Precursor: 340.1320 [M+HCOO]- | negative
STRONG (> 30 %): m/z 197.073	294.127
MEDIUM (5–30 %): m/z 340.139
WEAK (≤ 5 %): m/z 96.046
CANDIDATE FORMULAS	C14H18FN3O3 (+2.0 ppm), C11H23Cl2N5 (+2.5 ppm), C9H22ClN7S (-2.7 ppm), C8H19FN7O2P (+5.5 ppm), C22H17N (-7.8 ppm); 22 CHNOPSFCl formulas within 10 ppm
FORMULA	C14H18FN3O3
FRAGMENTS	294.127 C14H17FN3O3-, 197.073 C9H10FN2O2-
SMILES	COc1cc(F)cc(CNC(=O)NC2CC(=O)N(C)C2)c1
NAME	1-[(3-fluoro-5-methoxyphenyl)methyl]-3-(1-methyl-5-oxopyrrolidin-3-yl)urea
INSTRUMENT	Bruker timsTOF Pro 2
COLLISION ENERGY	20 eV
CCS	180.5
